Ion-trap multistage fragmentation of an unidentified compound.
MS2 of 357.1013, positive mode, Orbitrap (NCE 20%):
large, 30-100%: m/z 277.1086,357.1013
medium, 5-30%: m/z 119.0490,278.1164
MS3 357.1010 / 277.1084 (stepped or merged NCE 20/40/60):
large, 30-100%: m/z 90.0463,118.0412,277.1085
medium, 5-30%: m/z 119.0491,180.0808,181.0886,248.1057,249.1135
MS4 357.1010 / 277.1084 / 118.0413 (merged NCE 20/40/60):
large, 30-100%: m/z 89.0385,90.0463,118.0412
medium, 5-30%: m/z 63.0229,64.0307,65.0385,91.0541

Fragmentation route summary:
C17H17N4O3S+, minus CH4O2S gives C16H13N4O+, minus C8H7N4 gives C8H6O+
Adduct: [M+H]+
Formula: C17H16N4O3S
Smiles: CS(=O)(=O)Cc1ccc(C(=O)Nc2cccc(-c3ncn[nH]3)c2)cc1
